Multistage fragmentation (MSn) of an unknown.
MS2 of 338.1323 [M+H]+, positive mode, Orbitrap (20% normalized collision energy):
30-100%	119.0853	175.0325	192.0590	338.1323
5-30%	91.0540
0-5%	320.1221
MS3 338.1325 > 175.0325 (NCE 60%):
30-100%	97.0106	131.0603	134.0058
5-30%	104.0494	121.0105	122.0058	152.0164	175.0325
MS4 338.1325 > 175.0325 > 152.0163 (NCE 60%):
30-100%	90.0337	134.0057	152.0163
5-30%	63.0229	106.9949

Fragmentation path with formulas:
C19H20N3OS+ -(C10H13NO)-> C9H7N2S+
1. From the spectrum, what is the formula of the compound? C19H19N3OS
2. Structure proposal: C(NC(=O)C(CC)c1ccccc1)c1nccnc1-c1cccs1
